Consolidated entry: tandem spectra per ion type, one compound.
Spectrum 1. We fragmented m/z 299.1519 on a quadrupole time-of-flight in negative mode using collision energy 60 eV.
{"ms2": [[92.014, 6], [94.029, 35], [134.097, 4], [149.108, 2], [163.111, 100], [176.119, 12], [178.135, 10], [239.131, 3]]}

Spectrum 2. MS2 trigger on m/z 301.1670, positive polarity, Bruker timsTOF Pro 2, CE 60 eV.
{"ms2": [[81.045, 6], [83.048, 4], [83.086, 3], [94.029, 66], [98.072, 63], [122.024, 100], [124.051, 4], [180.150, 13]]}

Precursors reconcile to 300.1592 from 299.1519 as [M-H]-; 300.1597 from 301.1670 as [M+H]+.
Identify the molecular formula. C16H20N4O2. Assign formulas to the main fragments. from the [M-H]- precursor, 178.135 C10H16N3-, 176.119 C10H14N3-, 134.097 C9H12N-, 94.029 C5H4NO-, 92.014 C5H2NO-. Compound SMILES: Cn1nc(C2CCCCC2)cc1NC(=O)c1cccnc1O.
